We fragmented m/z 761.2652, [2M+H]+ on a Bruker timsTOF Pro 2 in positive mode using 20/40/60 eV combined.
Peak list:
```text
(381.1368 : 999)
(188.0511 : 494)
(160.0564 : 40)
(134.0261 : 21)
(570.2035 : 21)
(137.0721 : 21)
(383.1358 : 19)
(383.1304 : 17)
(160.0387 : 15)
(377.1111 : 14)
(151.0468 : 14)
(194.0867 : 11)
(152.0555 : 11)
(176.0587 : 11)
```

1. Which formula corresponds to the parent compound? C20H17FN4O3
2. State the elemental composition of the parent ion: C40H35F2N8O6+
3. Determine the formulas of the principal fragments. 188.0511 C11H7FNO+
4. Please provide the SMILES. Cc1nc2cc(F)ccc2cc1C(=O)N1CC2CC1C2c1ocnc1C(N)=O
5. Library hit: 5-[2-(7-fluoro-2-methylquinoline-3-carbonyl)-2-azabicyclo[2.1.1]hexan-5-yl]-1,3-oxazole-4-carboxamide
